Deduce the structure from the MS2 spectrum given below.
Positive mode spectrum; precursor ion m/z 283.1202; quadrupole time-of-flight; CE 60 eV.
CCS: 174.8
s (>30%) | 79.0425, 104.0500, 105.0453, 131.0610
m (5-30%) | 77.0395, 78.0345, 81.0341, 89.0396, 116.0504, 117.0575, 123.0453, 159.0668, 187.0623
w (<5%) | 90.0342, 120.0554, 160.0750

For [M+H]+ the neutral molecule weighs 283.1202 - 1.0073 = 282.1129.
Formula: C15H14N4O2, +4.4 ppm, RDBE 11 (one of 29 candidates at 10 ppm).
So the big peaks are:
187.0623 C9H7N4O+, loss of C6H8O
159.0668 C8H7N4+, loss of C7H8O2
123.0453 C7H7O2+, loss of C8H8N4
81.0341 C5H5O+, loss of C10H10N4O
79.0425 C5H5N+, loss of C10H10N3O2
78.0345 C5H4N+, loss of C10H11N3O2
77.0395 C6H5+, loss of C9H10N4O2
Fragments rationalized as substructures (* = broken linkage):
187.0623 *C(=O)Nc1cc(-c2cccnc2)n[nH]1
159.0668 *Nc1cc(-c2cccnc2)n[nH]1
123.0453 *C(=O)c1cc(C)oc1C
79.0425 *c1cccnc1
Our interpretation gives 2,5-dimethyl-N-[3-(pyridin-3-yl)-1H-pyrazol-5-yl]furan-3-carboxamide (C15H14N4O2): Cc1cc(C(=O)Nc2cc(-c3cccnc3)n[nH]2)c(C)o1
